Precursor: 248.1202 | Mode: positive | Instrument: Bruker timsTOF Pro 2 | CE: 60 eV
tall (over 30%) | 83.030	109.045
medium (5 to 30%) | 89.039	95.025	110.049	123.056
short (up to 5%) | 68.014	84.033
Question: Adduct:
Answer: [M+H]+
Question: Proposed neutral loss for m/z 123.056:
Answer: C7H8FN
Question: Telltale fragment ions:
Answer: 109.045 = fluorobenzyl
Question: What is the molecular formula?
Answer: C13H14FN3O
Question: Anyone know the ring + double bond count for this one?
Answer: 8
Question: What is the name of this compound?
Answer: 1-ethyl-N-[(4-fluorophenyl)methyl]-1H-imidazole-4-carboxamide
Question: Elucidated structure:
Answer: CCn1cnc(C(=O)NCc2ccc(F)cc2)c1
